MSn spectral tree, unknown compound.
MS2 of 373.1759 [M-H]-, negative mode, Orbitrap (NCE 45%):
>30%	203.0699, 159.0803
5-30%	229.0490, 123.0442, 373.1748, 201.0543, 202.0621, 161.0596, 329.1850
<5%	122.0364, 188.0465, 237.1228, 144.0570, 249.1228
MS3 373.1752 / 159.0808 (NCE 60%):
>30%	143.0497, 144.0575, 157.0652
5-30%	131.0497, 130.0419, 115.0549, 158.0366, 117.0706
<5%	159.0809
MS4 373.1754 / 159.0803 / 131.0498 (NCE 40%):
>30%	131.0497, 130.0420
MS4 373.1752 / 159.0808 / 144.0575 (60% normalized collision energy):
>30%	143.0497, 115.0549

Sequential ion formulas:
C20H25N2O5-, minus C9H14N2O4 gives C11H11O-, minus C2H4 gives C9H7O-
C20H25N2O5-, minus C9H14N2O4 gives C11H11O-, minus CH3 gives C10H8O-
So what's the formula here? C20H26N2O5. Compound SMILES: Cc1c(CC(=O)NCCCN2CCOCC2)c(=O)oc2c(C)c(O)ccc12.
